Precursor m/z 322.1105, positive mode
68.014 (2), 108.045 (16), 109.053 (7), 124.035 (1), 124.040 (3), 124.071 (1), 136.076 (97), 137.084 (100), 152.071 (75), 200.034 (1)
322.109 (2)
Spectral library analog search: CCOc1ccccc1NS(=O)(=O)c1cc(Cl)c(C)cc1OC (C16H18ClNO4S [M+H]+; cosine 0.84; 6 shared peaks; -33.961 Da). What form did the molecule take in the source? [M+H]+. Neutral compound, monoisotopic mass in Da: 321.1035. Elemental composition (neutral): C16H19NO4S. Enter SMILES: CCOc1ccc(NS(=O)(=O)c2cc(C)ccc2OC)cc1. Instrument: Bruker timsTOF Pro 2. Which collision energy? 20 eV. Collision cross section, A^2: 174.6.
